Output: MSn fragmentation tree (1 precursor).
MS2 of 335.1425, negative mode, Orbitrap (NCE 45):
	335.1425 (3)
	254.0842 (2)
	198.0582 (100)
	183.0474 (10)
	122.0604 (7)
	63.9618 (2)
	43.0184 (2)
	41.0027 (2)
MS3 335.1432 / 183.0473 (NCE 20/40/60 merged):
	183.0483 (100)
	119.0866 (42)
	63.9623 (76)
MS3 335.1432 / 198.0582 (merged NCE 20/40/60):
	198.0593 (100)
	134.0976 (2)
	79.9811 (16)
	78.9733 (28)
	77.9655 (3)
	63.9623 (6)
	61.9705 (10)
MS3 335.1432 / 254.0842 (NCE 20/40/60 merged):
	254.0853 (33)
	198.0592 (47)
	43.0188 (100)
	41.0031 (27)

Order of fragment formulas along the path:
C17H23N2O3S-, minus C8H12N2O gives C9H11O2S-
C17H23N2O3S-, minus C8H11NO gives C9H12NO2S-
C17H23N2O3S-, minus C5H7N gives C12H16NO3S-
Name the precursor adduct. [M-H]-. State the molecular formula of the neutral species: C17H24N2O3S. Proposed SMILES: Cc1cc(C)c(S(=O)(=O)NCCC(O)c2cccn2C)cc1C.
